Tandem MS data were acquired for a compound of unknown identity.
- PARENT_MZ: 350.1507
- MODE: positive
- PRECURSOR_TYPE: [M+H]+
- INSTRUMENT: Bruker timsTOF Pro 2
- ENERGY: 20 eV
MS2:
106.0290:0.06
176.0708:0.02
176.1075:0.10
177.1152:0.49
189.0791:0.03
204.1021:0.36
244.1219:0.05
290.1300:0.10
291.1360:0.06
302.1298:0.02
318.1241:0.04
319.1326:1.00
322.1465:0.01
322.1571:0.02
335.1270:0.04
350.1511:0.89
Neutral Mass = 349.1426
Precursor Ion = C20H20N3O3+
Fragments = 319.1326 C19H17N3O2+, 290.1300 C18H16N3O+, 204.1021 C12H14NO2+, 177.1152 C11H15NO+, 176.1075 C11H14NO+
Formula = C20H19N3O3
Rdbe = 13
Groups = amide, methoxy, benzene ring, pyridine
Smiles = COc1ccc(C)c2c1N(C(=O)c1cc(-c3cccnc3)on1)CCC2
